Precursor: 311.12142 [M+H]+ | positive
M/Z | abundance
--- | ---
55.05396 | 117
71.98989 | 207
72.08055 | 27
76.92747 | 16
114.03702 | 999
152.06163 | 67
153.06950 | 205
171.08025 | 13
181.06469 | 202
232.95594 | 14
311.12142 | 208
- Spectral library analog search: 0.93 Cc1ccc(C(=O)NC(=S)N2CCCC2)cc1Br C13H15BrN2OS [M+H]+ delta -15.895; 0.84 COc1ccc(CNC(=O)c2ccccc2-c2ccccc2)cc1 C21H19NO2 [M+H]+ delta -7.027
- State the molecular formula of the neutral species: C18H18N2OS
- Peak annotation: 181.06469 C13H9O+, 153.06950 C12H9+, 152.06163 C12H8+, 114.03702 C5H8NS+, 71.98989 C2H2NS+, 55.05396 C4H7+
- Substructures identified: amide, benzene ring, pyrrolidine
- Please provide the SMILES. c1cccc(-c2ccc(C(=O)NC(=S)N3CCCC3)cc2)c1
- Any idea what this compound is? N-(pyrrolidin-1-ylcarbonothioyl)biphenyl-4-carboxamide
- Which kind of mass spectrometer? Orbitrap ID-X
- Which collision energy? NCE 15/20/60 merged
